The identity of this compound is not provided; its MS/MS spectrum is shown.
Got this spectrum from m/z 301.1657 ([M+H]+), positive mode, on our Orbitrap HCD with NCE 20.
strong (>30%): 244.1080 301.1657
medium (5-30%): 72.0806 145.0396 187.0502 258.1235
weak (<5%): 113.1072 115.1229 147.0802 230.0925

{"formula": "C16H20N4O2", "smiles": "Cc1onc(-c2cccnc2)c1C(=O)N1CCCN(C)CC1"}
